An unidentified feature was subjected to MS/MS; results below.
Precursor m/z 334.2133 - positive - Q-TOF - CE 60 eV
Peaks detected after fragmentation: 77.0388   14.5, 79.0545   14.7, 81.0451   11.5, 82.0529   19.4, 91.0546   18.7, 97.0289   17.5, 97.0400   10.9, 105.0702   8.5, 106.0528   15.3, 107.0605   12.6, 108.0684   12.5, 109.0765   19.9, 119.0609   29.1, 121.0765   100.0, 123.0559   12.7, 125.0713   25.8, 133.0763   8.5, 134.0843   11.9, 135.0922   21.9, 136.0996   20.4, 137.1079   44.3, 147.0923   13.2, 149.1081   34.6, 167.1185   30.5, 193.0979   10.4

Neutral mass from [M+H]+: 334.2133 - 1.0073 = 333.2060 Da.
18 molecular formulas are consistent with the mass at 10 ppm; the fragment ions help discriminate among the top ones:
C18H27N3O3 +2.3 ppm, 96%
C12H28N7O2P +5.4 ppm, 85%
C11H24FN9O2 +7.0 ppm, 89%
C18H27N3O3 was retained as the molecular formula: +2.3 ppm, RDBE 7, best fragment agreement.
Subformula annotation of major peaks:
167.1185 C9H15N2O+, loss of C9H13NO2
149.1081 C9H13N2+, loss of C9H15NO3
137.1079 C8H13N2+, loss of C10H15NO3
121.0765 C7H9N2+, loss of C11H19NO3
119.0609 C7H7N2+, loss of C11H21NO3
Cleavage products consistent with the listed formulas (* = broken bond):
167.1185 *C1CCOC1c1nccn1CC
So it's CCn1ccnc1C1OCCC1C(=O)NCC1(C2(O)CCC2)CC1, which fits C18H27N3O3.
